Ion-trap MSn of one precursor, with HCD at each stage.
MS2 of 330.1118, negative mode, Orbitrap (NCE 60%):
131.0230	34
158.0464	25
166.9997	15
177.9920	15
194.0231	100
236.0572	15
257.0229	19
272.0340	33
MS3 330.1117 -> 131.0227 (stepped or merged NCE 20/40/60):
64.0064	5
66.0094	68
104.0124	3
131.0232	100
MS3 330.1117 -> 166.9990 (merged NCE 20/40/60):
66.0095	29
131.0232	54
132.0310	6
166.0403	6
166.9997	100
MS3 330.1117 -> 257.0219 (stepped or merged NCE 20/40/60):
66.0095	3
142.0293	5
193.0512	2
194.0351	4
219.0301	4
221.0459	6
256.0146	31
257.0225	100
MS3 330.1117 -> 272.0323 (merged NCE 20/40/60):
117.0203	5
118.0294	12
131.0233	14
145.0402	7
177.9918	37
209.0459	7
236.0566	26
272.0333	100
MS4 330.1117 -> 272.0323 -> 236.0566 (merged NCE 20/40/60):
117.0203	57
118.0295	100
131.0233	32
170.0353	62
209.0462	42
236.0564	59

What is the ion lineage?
C16H17ClN5O- -(C11H16ClO)-> C5HN5-
C16H17ClN5O- -(C4H11N)-> C12H6ClN4O-
C16H17ClN5O- -(C4H10)-> C12H7ClN5O- -(ClH)-> C12H6N5O-
{"adduct": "[M-H]-", "formula": "C16H18ClN5O", "smiles": "n1c(Cl)nc(NCc2ccc(OC)cc2)c2ncn(C(C)C)c12"}
